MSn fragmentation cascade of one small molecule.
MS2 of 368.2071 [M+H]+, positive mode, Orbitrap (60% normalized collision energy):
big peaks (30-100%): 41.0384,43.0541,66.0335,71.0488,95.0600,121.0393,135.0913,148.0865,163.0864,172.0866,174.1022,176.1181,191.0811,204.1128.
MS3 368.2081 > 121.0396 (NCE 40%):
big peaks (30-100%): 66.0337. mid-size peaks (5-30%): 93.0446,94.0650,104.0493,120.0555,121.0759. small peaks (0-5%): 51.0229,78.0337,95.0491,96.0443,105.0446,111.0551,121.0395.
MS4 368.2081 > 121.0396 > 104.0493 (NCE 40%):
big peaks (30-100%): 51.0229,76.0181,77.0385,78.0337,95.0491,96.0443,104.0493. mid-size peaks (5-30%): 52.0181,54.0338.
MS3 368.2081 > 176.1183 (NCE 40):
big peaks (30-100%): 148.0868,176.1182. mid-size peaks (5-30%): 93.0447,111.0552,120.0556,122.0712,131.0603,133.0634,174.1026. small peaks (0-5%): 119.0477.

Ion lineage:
C20H26N5O2+ -(C14H21N3O)-> C6H5N2O+
C20H26N5O2+ -(C10H12N2O2)-> C10H14N3+
formula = C20H25N5O2
smiles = C(=O)(Nc1cccnc1N1CCCCC1)c1ccnc(NC(=O)C(C)C)c1
